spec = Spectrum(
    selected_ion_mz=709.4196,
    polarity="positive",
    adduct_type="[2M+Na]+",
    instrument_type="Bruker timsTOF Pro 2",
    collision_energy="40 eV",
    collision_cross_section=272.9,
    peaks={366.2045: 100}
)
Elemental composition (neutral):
C21H29NO3
The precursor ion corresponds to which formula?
C42H58N2NaO6+
